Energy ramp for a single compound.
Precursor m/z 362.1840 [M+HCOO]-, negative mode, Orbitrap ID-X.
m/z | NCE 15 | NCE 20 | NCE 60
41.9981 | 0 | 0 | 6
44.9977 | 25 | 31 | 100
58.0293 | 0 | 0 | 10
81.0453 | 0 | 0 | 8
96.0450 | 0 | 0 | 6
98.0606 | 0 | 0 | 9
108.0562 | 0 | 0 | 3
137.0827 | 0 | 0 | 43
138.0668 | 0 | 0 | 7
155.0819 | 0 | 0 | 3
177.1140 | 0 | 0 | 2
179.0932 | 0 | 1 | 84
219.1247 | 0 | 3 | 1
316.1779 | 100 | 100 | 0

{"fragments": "316.1779 C16H22N5O2-, 179.0932 C8H11N4O-, 137.0827 C6H9N4-, 58.0293 C2H4NO-", "formula": "C16H23N5O2", "smiles": "C1(CC(=O)NCc2nnc(C3CC3)n2C2CC2)CCCC(=O)N1", "name": "N-[(4,5-dicyclopropyl-4H-1,2,4-triazol-3-yl)methyl]-2-(6-oxopiperidin-2-yl)acetamide"}
